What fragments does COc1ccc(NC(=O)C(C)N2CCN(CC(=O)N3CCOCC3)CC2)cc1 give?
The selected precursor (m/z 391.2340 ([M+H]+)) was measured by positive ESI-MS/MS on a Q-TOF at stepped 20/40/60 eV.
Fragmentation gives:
391.2346 100
240.1716 77
125.1080 40
276.1718 14
98.0845 13
112.1000 12
97.0766 7
82.0657 5
100.0762 4
211.1326 3
111.0923 2
83.0627 2
Collision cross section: 202.2
